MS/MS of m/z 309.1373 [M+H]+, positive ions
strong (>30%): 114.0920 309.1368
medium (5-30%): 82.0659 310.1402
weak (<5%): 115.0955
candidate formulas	C13H22ClFN2O3 (-0.9 ppm), C16H21ClN2O2 (+2.8 ppm), C10H16N10S (+6.5 ppm), C13H22ClF5 (-9.7 ppm); 35 CHNOPSFCl formulas within 10 ppm
formula	C16H21ClN2O2
precursor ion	C16H22ClN2O2+
fragments	114.0920 C6H12NO+, 82.0659 C5H8N+
groups	amide, methoxy, tertiary amine, benzene ring, pyrrolidine, aryl chloride
smiles	COC1CC(C(=O)NC2(c3cccc(Cl)c3)CC2)N(C)C1
instrument	Bruker timsTOF Pro 2
collision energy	20 eV
ccs	171.9
